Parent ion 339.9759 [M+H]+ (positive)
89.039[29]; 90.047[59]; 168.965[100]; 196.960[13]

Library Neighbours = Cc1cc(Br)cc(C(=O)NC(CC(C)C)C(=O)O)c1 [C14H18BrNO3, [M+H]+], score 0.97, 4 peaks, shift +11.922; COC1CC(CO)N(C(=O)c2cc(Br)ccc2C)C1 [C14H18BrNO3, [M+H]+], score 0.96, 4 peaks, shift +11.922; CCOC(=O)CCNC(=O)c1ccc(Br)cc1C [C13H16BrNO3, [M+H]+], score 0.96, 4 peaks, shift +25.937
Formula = C12H10BrN3O2S
Fragments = 168.965 C7H6Br+, 90.047 C7H6+, 89.039 C7H5+
Groups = amide, benzene ring, thiazole, aryl bromide
Smiles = Cc1cc(Br)cc(C(=O)Nc2ncc(C(N)=O)s2)c1
Instrument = Bruker timsTOF Pro 2
Collision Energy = 60 eV
Ccs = 248.1
